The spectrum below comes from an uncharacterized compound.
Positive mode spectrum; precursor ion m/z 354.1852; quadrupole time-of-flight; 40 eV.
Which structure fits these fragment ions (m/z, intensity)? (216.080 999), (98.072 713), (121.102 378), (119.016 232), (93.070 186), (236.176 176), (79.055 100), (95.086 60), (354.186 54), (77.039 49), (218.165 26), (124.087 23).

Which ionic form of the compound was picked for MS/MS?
[M+H]+
Identify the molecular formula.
C17H27N3O3S
Structure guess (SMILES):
Cc1cc(NC(=O)CCC2CCCCC2)n(C2CCS(=O)(=O)C2)n1
So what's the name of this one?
3-cyclohexyl-N-[1-(1,1-dioxo-1lambda6-thiolan-3-yl)-3-methyl-1H-pyrazol-5-yl]propanamide
